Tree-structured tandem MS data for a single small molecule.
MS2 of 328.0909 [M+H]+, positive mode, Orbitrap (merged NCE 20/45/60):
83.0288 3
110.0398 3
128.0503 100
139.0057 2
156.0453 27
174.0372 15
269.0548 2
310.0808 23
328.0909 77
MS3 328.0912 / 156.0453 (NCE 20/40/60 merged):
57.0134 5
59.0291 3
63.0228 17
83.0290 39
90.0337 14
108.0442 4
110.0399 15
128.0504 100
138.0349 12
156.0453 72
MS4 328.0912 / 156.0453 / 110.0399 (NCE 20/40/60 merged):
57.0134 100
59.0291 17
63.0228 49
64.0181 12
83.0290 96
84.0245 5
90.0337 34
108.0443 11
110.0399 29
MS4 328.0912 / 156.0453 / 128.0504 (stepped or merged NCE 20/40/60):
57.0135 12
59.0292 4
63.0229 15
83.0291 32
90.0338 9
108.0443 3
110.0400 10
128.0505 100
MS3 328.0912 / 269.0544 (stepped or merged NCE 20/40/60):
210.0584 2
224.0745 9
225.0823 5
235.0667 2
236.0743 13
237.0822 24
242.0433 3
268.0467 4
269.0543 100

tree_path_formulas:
C17H15FN3OS+, minus C2H5NO gives C15H10FN2S+
Formula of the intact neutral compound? C17H14FN3OS. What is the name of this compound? 5-Fluoro-4-methyl-N-[3-(2-methyl-1,3-thiazol-4-yl)phenyl]pyridine-2-carboxamide. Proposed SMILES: Cc1nc(-c2cccc(NC(=O)c3cc(C)c(F)cn3)c2)cs1.
